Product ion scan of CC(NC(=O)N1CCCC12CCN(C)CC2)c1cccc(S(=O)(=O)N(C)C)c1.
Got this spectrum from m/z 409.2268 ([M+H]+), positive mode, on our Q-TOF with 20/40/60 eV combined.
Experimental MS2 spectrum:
(95.0859 14) C7H11+
(105.0704 4) C8H9+
(112.1126 14) C7H14N+
(138.1284 11) C9H16N+
(155.1549 100) C9H19N2+
(181.1344 3) C10H17N2O+
(409.2279 49) C20H33N4O3S+
Collision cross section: 192.1
